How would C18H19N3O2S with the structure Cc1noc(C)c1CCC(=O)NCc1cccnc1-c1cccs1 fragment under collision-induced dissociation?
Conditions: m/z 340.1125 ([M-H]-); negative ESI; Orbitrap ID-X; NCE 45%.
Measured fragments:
big peaks (>30%) | 106.066 [C7H8N-] 124.077 [C7H10NO-] 160.023 [C9H6NS-]
mid-size peaks (5-30%) | 41.998 [CNO-] 83.050 188.054 189.049 [C10H9N2S-] 215.029 [C11H7N2OS-]
